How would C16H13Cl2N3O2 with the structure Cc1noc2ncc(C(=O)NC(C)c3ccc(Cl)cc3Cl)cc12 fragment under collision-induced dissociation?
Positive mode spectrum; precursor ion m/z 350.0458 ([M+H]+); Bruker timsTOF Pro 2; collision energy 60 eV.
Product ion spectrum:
mass/charge  rel_int
-------------------------
137.016      389
133.040      423
106.029      521
105.045      589
102.047      584
101.039      408
82.029       280
78.034       999
CCS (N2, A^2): 184.8
